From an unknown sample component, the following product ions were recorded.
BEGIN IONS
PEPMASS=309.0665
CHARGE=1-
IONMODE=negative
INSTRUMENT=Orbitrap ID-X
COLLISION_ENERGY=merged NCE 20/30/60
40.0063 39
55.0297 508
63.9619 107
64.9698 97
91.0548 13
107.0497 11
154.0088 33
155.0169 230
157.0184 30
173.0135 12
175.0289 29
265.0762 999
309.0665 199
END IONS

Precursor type [M-H]-; M(neutral) = 309.0665 + 1.0073 = 310.0738 Da.
Searched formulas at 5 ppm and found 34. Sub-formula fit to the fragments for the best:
C12H14N4O4S +0.6 ppm, 100%
C9H18ClF3N2O2S +2.6 ppm, 86%
C9H12F2N4O6 +4.1 ppm, 90%
C7H14F4N4O3S +4.8 ppm, 87%
Under C12H14N4O4S, m/z 63.9619 reads as O2S-; under C9H12F2N4O6 it has no valid formula.
Fragment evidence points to C12H14N4O4S; deviation +0.6 ppm, 8 rings plus double bonds.
Observed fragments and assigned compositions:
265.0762 C11H13N4O2S-, loss of carbon dioxide (CO2)
157.0184 C4H5N4OS-, loss of C8H8O3
155.0169 C7H7O2S-, loss of C5H6N4O2
64.9698 HO2S-, loss of C12H12N4O2
63.9619 O2S-, loss of C12H13N4O2
Which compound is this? 2-methyl-4-{[(4-methyl-4H-1,2,4-triazol-3-yl)methyl]sulfamoyl}benzoic acid, C12H14N4O4S, SMILES Cc1cc(S(=O)(=O)NCc2nncn2C)ccc1C(=O)O.
